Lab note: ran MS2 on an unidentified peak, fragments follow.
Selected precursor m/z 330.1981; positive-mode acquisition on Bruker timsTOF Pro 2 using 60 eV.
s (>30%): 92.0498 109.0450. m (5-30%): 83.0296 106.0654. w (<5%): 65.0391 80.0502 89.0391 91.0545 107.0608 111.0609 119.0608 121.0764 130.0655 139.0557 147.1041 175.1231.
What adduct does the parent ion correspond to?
[M+H]+
Formula:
C19H24FN3O
In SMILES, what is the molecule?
c1cc(CN2CCC(NCc3cc(F)ccc3OC)CC2)ccn1
